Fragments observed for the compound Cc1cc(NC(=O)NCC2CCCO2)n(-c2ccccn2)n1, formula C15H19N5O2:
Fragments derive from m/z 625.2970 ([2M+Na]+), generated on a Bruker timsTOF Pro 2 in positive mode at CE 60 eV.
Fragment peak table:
strong (>30%): 197.080 [C9H10N4Na+] 223.060 [C10H8N4NaO+]
medium (5-30%): 124.074 [C5H11NNaO+] 324.143 [C15H19N5NaO2+]
Ion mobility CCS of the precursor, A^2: 233.7
